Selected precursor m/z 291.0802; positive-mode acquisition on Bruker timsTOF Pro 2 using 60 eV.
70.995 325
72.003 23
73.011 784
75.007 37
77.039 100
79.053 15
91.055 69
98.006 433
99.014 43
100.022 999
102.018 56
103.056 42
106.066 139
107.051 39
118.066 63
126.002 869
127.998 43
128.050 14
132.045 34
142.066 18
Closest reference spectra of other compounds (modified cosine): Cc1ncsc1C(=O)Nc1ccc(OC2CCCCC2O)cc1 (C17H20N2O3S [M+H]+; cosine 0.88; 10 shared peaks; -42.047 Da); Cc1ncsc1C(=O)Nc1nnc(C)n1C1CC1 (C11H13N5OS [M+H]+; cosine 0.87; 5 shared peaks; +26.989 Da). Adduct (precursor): [M+H]+. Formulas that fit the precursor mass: C14H14N2O3S (+1.4 ppm), C9H15ClN6OS (+4.4 ppm), C15H7FN6 (+4.5 ppm); 56 CHNOPSFCl formulas within 10 ppm. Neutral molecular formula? C14H14N2O3S. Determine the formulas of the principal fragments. 126.002 C5H4NOS+; 100.022 C4H6NS+; 98.006 C4H4NS+. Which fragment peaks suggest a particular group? 91.055 = benzyl/tropylium, 77.039 = phenyl. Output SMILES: Cc1ncsc1C(=O)Nc1ccc(CCC(=O)O)cc1.
